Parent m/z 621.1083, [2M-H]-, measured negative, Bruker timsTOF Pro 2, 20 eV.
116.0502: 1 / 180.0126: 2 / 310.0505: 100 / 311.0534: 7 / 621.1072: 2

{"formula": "C12H13N3O5S", "smiles": "N#Cc1ccc(CS(=O)(=O)NCC(=O)NCC(=O)O)cc1", "name": "2-{2-[(4-cyanophenyl)methanesulfonamido]acetamido}acetic acid"}
